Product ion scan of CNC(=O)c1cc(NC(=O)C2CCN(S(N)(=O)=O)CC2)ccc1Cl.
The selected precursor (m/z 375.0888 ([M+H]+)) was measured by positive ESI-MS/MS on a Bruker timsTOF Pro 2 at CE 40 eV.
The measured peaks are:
82.065 Th / 100 <C5H8N+>
84.081 Th / 21 <C5H10N+>
94.065 Th / 9 <C6H8N+>
110.061 Th / 22 <C6H8NO+>
112.076 Th / 75 <C6H10NO+>
128.024 Th / 20
128.029 Th / 12
147.055 Th / 28 <C8H7N2O+>
163.053 Th / 56 <C5H11N2O2S+>
182.088 Th / 9
183.033 Th / 13
185.048 Th / 65 <C8H10ClN2O+>
191.050 Th / 12
207.070 Th / 11
246.995 Th / 42
258.994 Th / 10
